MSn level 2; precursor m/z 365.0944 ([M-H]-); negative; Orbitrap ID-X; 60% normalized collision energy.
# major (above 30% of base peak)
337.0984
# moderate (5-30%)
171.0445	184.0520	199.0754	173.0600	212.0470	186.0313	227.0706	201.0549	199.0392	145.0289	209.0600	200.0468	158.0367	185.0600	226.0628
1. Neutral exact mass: 366.1023
2. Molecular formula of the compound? C22H19ClO3
3. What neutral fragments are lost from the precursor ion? CO (carbon monoxide) to 337.0984
4. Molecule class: Naphthoquinones
5. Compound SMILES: C1(=O)C(=O)C(C2CCC(c3ccc(Cl)cc3)CC2)=C(O)c2ccccc21
6. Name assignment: Atovaquone
